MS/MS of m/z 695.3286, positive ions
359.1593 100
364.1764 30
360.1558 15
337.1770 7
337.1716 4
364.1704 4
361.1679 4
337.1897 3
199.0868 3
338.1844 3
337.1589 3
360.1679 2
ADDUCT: [2M+Na]+
NEUTRAL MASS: 336.1699
FORMULA: C18H20N6O
PRECURSOR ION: C36H40N12NaO2+
RDBE: 12
NAME: 3-[(2R)-1-[4-(3,5-dimethyl-1H-pyrazol-1-yl)benzoyl]pyrrolidin-2-yl]-1H-1,2,4-triazole
SMILES: c1cc(-n2nc(C)cc2C)ccc1C(=O)N1CCCC1c1nc[nH]n1
INSTRUMENT: Bruker timsTOF Pro 2
COLLISION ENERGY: 40 eV
CCS: 265.1
